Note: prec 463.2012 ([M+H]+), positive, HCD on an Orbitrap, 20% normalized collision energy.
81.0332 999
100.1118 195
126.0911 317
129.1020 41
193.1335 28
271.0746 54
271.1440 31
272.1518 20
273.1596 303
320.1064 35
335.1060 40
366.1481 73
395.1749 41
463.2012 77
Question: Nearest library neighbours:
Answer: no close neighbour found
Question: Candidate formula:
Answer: C22H30N4O5S
Question: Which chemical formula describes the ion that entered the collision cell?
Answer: C22H31N4O5S+
Question: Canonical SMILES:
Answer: O=C(NCc1ccco1)C1CCCN(S(=O)(=O)c2c[nH]c(C(=O)N3CCCCCC3)c2)C1
Question: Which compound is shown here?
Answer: 1-{[5-(AZEPANE-1-CARBONYL)-1H-PYRROL-3-YL]SULFONYL}-N-[(FURAN-2-YL)METHYL]PIPERIDINE-3-CARBOXAMIDE
